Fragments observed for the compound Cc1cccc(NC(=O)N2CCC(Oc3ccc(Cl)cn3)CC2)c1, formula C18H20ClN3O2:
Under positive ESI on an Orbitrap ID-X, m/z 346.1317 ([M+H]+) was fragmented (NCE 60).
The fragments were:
84.0804 = 1000 C5H10N+, 146.0596 = 966 C9H8NO+, 67.0538 = 688 C5H7+, 56.0492 = 666 C3H6N+, 55.0539 = 644 C4H7+
130.0050 = 416 C5H5ClNO+, 110.0596 = 147 C6H8NO+, 161.0706 = 127 C9H9N2O+, 42.0336 = 110 C2H4N+, 82.0647 = 38 C5H8N+
134.0597 = 36 C8H8NO+, 65.0382 = 28 C5H5+, 175.0866 = 28 C10H11N2O+, 91.0539 = 23 C7H7+, 57.0696 = 22 C4H9+
